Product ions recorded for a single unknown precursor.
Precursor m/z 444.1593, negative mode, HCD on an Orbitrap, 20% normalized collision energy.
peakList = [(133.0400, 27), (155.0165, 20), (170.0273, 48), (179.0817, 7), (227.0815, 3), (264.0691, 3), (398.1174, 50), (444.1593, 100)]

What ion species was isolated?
[M-H]-
What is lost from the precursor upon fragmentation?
C2H6O (ethanol) to 398.1174
What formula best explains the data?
C22H27N3O5S
Give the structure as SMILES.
CCOC(=O)Nc1ccc(NC(=O)C2CCN(S(=O)(=O)c3ccc(C)cc3)CC2)cc1
